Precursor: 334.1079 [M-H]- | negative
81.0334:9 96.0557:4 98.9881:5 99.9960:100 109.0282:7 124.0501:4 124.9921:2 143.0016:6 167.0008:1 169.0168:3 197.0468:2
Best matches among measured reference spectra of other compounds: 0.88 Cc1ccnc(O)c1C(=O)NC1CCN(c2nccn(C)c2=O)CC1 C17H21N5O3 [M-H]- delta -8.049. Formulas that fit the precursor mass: C15H18ClN5O2 (+0.8 ppm), C10H23FNO8P (+1.9 ppm), C9H20ClF2N5O4 (-6.0 ppm), C11H24Cl2FN3O3 (-8.1 ppm), C14H23FNO3PS (+9.4 ppm); 68 CHNOPSFCl formulas within 10 ppm. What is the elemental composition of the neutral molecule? C15H18ClN5O2. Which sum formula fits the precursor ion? C15H17ClN5O2-. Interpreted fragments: 169.0168 C7H6ClN2O-; 143.0016 C5H4ClN2O-; 124.0501 C5H6N3O-; 99.9960 C4H3ClN-; 98.9881 C4H2ClN-; 96.0557 C4H6N3-; 81.0334 C5H5O-. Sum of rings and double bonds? 9. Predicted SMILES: Cn1ccnc(N2CCC(NC(=O)c3cc(Cl)c[nH]3)CC2)c1=O. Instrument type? Bruker timsTOF Pro 2. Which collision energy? 60 eV. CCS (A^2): 189.2.
